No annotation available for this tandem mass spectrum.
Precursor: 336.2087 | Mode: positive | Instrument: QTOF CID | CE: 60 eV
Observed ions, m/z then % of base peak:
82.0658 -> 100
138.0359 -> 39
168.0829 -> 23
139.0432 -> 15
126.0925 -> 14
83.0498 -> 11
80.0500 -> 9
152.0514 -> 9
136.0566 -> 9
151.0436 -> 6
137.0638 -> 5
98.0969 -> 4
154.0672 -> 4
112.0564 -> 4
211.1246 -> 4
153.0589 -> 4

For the [M+H]+ case the neutral comes to 336.2087 - 1.0073 = 335.2014 Da.
Entry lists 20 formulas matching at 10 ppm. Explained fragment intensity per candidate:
C18H26FN3O2 +1.5 ppm, 99%
C21H25N3O +5.0 ppm, 93%
C11H23F2N9O +6.1 ppm, 78%
Peak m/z 136.0566 is consistent with C8H7FN+, a subformula of C18H26FN3O2 but not of C21H25N3O.
In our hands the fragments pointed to C18H26FN3O2: +1.5 ppm, RDBE 7.
Here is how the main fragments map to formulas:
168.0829 C9H11FNO+, loss of C9H16N2O
152.0514 C8H7FNO+, loss of C10H20N2O
139.0432 C7H6FNO+, loss of C11H21N2O
138.0359 C7H5FNO+, loss of C11H22N2O
136.0566 C8H7FN+, loss of C10H20N2O2
126.0925 C7H12NO+, loss of C11H15FN2O
83.0498 C5H7O+, loss of C13H20FN3O
82.0658 C5H8N+, loss of C13H19FN2O2
80.0500 C5H6N+, loss of C13H21FN2O2
Matched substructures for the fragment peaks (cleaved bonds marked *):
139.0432 *N(*)c1ccc(F)cc1OC
138.0359 *N(*)c1ccc(F)cc1OC
126.0925 *C(=O)CC1CCNCC1
82.0658 *C1CCNCC1
With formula C18H26FN3O2, the structure that explains the spectrum is C1(CC(=O)N2CCN(c3ccc(F)cc3OC)CC2)CCNCC1.
